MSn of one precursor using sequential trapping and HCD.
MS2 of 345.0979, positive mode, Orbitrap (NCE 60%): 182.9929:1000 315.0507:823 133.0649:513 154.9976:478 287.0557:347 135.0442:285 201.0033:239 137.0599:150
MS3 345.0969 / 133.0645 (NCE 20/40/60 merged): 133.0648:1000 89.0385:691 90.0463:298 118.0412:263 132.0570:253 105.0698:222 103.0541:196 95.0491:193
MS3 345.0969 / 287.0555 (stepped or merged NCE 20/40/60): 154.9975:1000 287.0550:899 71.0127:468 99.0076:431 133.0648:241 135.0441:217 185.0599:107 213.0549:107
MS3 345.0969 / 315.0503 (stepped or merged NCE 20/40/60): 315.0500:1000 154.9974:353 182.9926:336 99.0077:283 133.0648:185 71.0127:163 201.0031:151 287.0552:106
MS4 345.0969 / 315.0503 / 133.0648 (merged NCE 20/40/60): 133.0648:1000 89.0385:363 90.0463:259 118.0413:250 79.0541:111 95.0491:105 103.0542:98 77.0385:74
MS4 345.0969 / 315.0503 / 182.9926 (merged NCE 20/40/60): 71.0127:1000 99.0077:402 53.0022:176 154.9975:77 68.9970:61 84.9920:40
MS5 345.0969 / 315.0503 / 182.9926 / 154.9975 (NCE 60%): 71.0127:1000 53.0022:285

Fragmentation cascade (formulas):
C18H17O7+, minus C3H6O gives C15H11O6+
C18H17O7+, minus C2H6 gives C16H11O7+
Q: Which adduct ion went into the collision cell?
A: [M+H]+
Q: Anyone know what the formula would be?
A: C18H16O7
Q: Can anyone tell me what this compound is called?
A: Nevadensin
Q: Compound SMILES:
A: COc1ccc(-c2cc(=O)c3c(O)c(OC)c(O)c(OC)c3o2)cc1
